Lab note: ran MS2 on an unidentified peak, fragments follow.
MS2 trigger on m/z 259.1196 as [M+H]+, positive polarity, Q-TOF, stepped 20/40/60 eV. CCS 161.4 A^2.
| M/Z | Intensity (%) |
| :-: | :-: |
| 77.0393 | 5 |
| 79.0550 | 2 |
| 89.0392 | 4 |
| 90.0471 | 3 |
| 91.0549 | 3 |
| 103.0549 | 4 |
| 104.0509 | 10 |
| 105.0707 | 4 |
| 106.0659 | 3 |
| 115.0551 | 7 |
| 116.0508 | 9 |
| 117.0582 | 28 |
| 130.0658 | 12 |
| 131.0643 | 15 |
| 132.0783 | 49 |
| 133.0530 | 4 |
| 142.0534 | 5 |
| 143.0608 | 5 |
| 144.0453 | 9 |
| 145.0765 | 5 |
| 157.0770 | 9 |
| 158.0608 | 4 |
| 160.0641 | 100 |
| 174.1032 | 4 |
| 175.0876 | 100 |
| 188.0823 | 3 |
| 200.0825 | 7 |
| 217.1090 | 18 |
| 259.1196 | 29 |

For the [M+H]+ case the neutral comes to 259.1196 - 1.0073 = 258.1123 Da.
Against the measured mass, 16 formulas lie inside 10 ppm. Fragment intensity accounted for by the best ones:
C10H15FN4O3 -1.9 ppm, 28%
C13H14N4O2 +2.5 ppm, 83%
C11H19N2O3P -3.9 ppm, 28%
C8H15ClN8 +5.8 ppm, 65%
C8H20FN2O4P -8.3 ppm, 26%
Unlike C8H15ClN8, C13H14N4O2 can explain m/z 130.0658, namely as C9H8N+.
C13H14N4O2 is favoured by the fragmentation data (+2.5 ppm; RDBE 9).
Interpreting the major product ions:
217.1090 C11H13N4O+, loss of C2H2O
175.0876 C10H11N2O+, loss of C3H4N2O
160.0641 C9H8N2O+, loss of C4H7N2O
157.0770 C10H9N2+, loss of C3H6N2O2
144.0453 C9H6NO+, loss of C4H9N3O
130.0658 C9H8N+, loss of C4H7N3O2
117.0582 C8H7N+, loss of C5H8N3O2
116.0508 C8H6N+, loss of C5H9N3O2
104.0509 C7H6N+, loss of C6H9N3O2
Final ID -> Cc1nc(CNc2cccc3c2CCNC3=O)no1 | C13H14N4O2
